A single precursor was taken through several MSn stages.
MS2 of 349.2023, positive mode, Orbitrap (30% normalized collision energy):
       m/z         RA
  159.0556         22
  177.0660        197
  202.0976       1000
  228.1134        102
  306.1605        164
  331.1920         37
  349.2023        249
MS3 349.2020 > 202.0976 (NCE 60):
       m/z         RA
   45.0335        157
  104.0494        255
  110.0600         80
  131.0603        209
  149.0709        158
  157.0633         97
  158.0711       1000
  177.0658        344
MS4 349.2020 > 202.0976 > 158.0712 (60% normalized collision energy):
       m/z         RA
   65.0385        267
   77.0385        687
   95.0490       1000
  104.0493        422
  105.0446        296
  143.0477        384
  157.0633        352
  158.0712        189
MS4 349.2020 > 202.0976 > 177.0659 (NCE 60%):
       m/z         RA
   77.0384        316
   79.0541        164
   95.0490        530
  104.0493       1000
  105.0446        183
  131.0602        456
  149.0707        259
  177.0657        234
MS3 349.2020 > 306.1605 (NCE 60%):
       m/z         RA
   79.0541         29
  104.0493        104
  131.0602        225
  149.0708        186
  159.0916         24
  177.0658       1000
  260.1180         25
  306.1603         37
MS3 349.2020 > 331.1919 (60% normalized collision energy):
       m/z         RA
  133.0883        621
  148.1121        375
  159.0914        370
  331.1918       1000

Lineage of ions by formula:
C21H25N4O+ -(C10H13N)-> C11H12N3O+ -(C2H4O)-> C9H8N3+
C21H25N4O+ -(C2H5N)-> C19H20N3O+
C21H25N4O+ -(H2O)-> C21H23N4+
Adduct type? [M+H]+
From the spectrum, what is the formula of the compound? C21H24N4O
Suggested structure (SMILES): Cc1ccn2cc(C(=O)N3CCN(c4cccc(C)c4C)CC3)nc2c1
